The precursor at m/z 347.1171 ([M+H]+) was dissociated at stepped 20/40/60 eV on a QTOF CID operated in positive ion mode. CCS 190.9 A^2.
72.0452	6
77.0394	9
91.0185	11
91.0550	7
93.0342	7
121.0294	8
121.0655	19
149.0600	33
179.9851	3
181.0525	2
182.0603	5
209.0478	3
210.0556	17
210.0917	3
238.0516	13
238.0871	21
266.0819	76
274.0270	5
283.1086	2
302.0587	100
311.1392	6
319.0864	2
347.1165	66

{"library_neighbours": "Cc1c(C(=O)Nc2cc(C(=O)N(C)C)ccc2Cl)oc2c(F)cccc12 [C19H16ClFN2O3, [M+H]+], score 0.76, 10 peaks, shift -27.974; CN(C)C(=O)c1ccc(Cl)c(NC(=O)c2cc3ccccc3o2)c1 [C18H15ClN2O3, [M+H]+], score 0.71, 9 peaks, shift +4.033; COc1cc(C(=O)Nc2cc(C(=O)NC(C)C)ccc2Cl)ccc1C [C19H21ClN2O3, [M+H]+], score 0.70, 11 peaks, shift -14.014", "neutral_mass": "346.1084", "formula": "C18H19ClN2O3", "fragments": "302.0587 C16H13ClNO3+; 266.0819 C16H12NO3+; 149.0600 C9H9O2+", "diagnostic_ions": "77.0394 = phenyl", "groups": "amide, benzene ring, aryl chloride", "smiles": "CCOc1cccc(C(=O)Nc2cc(C(=O)N(C)C)ccc2Cl)c1"}
